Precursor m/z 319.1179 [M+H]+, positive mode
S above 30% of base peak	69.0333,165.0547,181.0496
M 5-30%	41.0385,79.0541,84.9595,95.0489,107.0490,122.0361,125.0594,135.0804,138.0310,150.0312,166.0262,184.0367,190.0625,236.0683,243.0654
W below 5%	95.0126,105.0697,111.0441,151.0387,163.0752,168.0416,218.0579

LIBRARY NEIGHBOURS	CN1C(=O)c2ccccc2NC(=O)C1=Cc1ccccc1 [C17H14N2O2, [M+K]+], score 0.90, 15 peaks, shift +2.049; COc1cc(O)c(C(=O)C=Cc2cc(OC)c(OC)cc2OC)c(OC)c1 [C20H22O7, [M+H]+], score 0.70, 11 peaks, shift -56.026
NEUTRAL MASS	318.1103
FORMULA	C17H18O6
PRECURSOR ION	C17H19O6+
NP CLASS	Polyketides / Aromatic polyketides / Griseofulvins
NAME	Dechlorogriseofulvin
SMILES	C1(=O)C=C(OC)C2(Oc3cc(OC)cc(OC)c3C2=O)C(C)C1
INSTRUMENT	Orbitrap ID-X
COLLISION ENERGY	NCE 60
